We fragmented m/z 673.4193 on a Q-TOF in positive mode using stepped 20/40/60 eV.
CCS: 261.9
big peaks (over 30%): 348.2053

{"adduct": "[2M+Na]+", "formula": "C20H27N3O", "rdbe": "9"}
